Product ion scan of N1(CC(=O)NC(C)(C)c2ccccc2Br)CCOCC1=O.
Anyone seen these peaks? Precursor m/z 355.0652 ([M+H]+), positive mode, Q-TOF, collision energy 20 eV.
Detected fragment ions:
86.061=3 114.056=16 142.051=100 159.077=18 168.966=31 196.997=62
CCS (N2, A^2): 237.9
